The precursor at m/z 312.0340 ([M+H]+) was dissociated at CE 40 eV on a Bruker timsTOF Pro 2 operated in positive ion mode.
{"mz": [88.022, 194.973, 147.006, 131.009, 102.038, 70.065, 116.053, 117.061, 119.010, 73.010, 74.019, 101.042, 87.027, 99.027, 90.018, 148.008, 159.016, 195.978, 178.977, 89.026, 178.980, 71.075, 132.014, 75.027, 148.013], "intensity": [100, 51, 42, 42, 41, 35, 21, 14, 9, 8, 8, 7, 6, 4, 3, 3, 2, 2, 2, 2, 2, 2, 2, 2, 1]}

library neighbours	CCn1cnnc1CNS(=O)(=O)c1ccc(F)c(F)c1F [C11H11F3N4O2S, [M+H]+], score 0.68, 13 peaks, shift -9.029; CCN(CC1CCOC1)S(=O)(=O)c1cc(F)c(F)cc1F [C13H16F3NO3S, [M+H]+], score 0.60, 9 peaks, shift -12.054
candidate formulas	C11H12F3NO2S2 (+1.8 ppm), C9H4ClF2N9 (+6.7 ppm), C7H15ClFNO7S (+8.2 ppm), C11H9F4NO3S (+9.0 ppm); 69 CHNOPSFCl formulas within 10 ppm
formula	C11H12F3NO2S2
fragments	194.973 C6H2F3O2S+, 131.009 C6H2F3+, 88.022 C3H6NS+
groups	sulfonamide, thioether, benzene ring, aryl fluoride
smiles	CC1CN(S(=O)(=O)c2cc(F)c(F)cc2F)CCS1
name	2-methyl-4-(2,4,5-trifluorobenzenesulfonyl)thiomorpholine
